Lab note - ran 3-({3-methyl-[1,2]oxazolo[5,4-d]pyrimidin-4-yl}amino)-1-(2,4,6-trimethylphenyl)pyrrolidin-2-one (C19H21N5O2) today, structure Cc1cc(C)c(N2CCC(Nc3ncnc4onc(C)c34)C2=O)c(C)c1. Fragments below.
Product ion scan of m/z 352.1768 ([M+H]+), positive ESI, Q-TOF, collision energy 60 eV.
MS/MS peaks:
mz = { 77.0392, 91.0546, 103.0551, 105.0704, 107.0245, 115.0542, 117.0706, 119.0859, 120.0811, 121.0390, 130.0658, 131.0729, 132.0805, 134.0971, 144.0812, 146.0611, 148.1129, 158.0968, 160.0757, 162.0671 };
intensity = { 8, 47, 9, 8, 32, 8, 11, 100, 14, 9, 12, 17, 8, 19, 22, 11, 90, 31, 25, 7 };
CCS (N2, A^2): 186.9
